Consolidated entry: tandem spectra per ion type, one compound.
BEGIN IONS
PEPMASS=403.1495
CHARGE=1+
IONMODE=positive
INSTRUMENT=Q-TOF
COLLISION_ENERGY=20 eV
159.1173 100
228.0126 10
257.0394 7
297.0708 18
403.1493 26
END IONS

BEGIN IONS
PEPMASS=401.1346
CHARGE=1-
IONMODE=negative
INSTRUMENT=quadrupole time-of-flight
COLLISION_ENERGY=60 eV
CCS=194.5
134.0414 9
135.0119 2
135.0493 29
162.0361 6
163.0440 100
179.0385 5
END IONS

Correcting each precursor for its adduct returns 402.1422 from 403.1495 as [M+H]+, 402.1419 from 401.1346 as [M-H]-.
Which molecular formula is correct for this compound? C21H23FN2O3S
Major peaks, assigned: from the [M+H]+ precursor, 228.0126 C9H7FNO3S+; 159.1173 C12H15+
Any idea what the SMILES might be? Cc1cccc(C2CCCN2S(=O)(=O)c2cc3c(cc2F)NC(=O)CC3)c1C
Name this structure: 6-{[2-(2,3-dimethylphenyl)pyrrolidin-1-yl]sulfonyl}-7-fluoro-1,2,3,4-tetrahydroquinolin-2-one
